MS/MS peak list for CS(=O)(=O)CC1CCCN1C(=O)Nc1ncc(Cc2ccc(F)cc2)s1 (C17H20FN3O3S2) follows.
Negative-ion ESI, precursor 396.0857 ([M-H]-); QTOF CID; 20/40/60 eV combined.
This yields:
above 30% of base peak: 97.994, 207.040, 396.085. 5-30%: 78.985, 180.029, 188.038.
